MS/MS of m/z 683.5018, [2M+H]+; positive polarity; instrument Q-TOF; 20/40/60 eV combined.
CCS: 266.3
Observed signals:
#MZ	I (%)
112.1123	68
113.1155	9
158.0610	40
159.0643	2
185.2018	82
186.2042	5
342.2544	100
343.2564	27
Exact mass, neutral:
341.2467
State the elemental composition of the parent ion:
C42H63N6O2+
Q: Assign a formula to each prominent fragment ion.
342.2544 C21H32N3O+; 185.2018 C11H25N2+; 158.0610 C10H8NO+; 112.1123 C7H14N+
Propose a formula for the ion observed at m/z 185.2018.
C11H25N2+
Molecular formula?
C21H31N3O
IHD?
8
Functional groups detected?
tertiary amine, benzene ring, pyridine, piperidine
Any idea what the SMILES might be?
CC(C)CN(Cc1c[nH]c(=O)c2ccccc12)CC1CCN(C)CC1
